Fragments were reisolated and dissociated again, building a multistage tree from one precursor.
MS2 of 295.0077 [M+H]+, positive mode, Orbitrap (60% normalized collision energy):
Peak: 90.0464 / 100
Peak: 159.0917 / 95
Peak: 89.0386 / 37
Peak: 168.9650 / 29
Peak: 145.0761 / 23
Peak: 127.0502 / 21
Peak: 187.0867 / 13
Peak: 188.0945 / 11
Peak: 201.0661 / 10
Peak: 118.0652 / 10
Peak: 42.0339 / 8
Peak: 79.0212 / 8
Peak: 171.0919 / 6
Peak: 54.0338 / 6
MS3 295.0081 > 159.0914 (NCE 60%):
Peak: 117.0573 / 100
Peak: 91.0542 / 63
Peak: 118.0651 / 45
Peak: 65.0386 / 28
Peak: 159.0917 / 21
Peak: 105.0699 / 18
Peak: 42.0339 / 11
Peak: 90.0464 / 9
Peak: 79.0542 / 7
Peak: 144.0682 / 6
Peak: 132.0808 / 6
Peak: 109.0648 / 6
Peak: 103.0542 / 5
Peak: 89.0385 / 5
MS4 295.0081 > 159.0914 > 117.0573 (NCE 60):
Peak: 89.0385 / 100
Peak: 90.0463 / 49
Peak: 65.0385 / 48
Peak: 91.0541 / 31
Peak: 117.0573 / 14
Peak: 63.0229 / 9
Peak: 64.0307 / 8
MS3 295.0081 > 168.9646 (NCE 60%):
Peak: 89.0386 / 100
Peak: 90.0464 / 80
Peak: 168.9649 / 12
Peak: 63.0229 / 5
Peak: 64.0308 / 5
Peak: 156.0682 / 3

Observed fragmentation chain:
C12H12BrN2O2+ -(C2HBrO2)-> C10H11N2+ -(C2H4N)-> C8H7N+
C12H12BrN2O2+ -(C5H6N2O2)-> C7H6Br+
Composition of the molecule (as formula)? C12H11BrN2O2. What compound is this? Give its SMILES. Cc1cc(Oc2nccn(C)c2=O)ccc1Br.
